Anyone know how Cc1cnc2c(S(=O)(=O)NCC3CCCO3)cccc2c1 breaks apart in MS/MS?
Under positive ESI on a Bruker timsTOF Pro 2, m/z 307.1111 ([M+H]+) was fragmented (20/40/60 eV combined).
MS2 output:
85.066; 2 "C5H9O+" / 115.055; 47 / 116.054; 7 / 140.050; 3 "C10H6N+"
141.058; 3 / 142.066; 53 "C10H8N+" / 190.033; 4 "C10H8NOS+" / 206.028; 16 "C10H8NO2S+"
223.054; 9 "C10H11N2O2S+" / 307.112; 100 "C15H19N2O3S+"
